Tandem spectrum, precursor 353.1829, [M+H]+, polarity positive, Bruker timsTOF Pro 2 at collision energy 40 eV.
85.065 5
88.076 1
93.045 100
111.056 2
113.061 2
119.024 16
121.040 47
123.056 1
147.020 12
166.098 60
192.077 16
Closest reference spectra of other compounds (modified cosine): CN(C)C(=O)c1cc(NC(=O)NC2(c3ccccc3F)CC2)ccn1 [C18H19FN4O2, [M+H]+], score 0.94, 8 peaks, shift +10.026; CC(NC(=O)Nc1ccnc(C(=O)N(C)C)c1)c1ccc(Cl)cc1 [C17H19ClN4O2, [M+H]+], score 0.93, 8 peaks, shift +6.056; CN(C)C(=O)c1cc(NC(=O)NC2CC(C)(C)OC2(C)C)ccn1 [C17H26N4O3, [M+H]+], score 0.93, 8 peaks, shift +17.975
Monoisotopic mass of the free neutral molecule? 352.1747
What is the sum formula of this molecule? C16H24N4O5
Major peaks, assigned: 166.098 C8H12N3O+; 121.040 C6H5N2O+; 93.045 C5H5N2+
Equivalents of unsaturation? 7
Predicted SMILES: COCC(C)(CC(=O)OC)NC(=O)Nc1ccnc(C(=O)N(C)C)c1
